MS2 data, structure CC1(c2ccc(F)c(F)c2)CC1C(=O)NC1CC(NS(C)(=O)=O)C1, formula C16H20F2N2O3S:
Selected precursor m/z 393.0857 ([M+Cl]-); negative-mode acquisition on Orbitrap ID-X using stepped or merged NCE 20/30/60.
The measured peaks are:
intense, >30%: [146.027 [C5H8NO2S-], 167.067, 210.073, 357.109 [C16H19F2N2O3S-]]
moderate, 5-30%: [41.998 [CNO-], 93.996 [CH4NO2S-], 165.051, 393.085]
faint, <5%: [139.036 [C8H5F2-]]
